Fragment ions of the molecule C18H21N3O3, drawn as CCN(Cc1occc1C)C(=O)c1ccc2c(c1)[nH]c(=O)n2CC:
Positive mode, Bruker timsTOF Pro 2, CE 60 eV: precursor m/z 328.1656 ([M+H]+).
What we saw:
(95.0496,100)(C6H7O+) (133.0406,61)(C7H5N2O+) (161.0358,49)(C8H5N2O2+) (161.0721,40)(C9H9N2O+) (105.0453,29)(C6H5N2+) (189.0673,23)(C10H9N2O2+) (146.0486,18)(C8H6N2O+) (133.0769,6)(C8H9N2+)
CCS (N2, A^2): 181.9
